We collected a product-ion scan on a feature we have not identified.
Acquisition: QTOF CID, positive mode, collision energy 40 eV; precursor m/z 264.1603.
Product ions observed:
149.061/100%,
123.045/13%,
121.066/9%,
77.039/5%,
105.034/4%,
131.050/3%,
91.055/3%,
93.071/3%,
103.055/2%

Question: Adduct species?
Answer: [M+H]+
Question: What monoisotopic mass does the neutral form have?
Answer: 263.1521
Question: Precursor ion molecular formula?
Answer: C15H22NO3+
Question: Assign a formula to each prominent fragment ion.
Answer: 149.061 C9H9O2+; 123.045 C7H7O2+; 121.066 C8H9O+
Question: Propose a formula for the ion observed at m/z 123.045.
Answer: C7H7O2+
Question: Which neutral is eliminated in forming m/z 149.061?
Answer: C6H13NO
Question: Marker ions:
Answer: 91.055 = benzyl/tropylium; 77.039 = phenyl
Question: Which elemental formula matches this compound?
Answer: C15H21NO3
Question: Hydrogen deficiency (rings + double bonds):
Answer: 6
Question: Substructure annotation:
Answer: alcohol, secondary amine, benzene ring
Question: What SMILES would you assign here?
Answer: OC1CCCCC1NCc1ccc2c(c1)OCCO2
